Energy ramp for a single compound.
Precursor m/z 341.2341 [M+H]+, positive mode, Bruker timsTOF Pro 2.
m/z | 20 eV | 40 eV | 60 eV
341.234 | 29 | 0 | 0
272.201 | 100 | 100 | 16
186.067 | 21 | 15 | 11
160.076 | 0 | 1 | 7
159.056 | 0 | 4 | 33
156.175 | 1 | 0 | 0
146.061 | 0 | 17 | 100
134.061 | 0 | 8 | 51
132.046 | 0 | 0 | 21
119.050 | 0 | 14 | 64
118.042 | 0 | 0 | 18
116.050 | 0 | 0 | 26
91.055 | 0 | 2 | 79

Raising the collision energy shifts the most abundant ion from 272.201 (C18H26NO+) to 146.061 (C9H8NO+).
Question: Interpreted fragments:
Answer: 272.201 C18H26NO+, 186.067 C10H8N3O+, 146.061 C9H8NO+, 134.061 C8H8NO+, 132.046 C8H6NO+, 119.050 C8H7O+, 116.050 C8H6N+, 91.055 C7H7+
Question: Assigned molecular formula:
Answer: C20H28N4O
Question: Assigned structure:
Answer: CCC1(CC)CCCN(C(=O)c2ccccc2Cn2cncn2)CC1
Question: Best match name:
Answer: 4,4-diethyl-1-{2-[(1H-1,2,4-triazol-1-yl)methyl]benzoyl}azepane
